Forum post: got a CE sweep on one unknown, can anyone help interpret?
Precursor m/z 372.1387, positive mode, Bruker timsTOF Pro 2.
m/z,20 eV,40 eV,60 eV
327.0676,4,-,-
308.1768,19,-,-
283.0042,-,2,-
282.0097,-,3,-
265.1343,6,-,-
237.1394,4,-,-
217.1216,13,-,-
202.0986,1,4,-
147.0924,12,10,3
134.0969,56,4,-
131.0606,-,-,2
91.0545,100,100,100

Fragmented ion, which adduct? [M+H]+. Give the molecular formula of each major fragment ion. 147.0924 C9H11N2+; 91.0545 C7H7+. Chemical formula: C19H21N3O3S. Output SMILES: O=S(=O)(Cc1ccccc1)NC(C)c1nc(-c2ccc(CC)cc2)no1.
